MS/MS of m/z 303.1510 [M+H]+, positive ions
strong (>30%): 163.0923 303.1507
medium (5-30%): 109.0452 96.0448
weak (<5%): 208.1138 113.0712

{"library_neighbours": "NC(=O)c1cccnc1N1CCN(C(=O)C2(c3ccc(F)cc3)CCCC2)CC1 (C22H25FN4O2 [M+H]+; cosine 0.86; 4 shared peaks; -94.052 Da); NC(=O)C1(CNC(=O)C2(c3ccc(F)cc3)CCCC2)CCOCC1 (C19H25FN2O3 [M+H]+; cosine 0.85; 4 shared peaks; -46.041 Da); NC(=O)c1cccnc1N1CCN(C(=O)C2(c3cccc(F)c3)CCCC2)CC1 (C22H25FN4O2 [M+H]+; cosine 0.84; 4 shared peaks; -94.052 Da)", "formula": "C17H19FN2O2", "fragments": "208.1138 C12H15FNO+; 163.0923 C11H12F+; 113.0712 C5H9N2O+; 109.0452 C7H6F+; 96.0448 C5H6NO+", "smiles": "n1oc(CNC(=O)C2(c3ccccc3F)CCCC2)cc1C", "instrument": "Bruker timsTOF Pro 2", "collision_energy": "20 eV", "ccs": "169.8"}
